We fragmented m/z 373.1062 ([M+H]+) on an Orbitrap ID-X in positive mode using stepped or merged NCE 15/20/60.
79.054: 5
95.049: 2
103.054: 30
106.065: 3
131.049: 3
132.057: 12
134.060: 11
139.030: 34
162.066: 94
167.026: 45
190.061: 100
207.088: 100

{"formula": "C18H17ClN4O3", "precursor_ion": "C18H18ClN4O3+", "rdbe": "12", "smiles": "Cc1nc2cc[nH]n2c(=O)c1CC(=O)NC1CCOc2c(Cl)cccc21"}
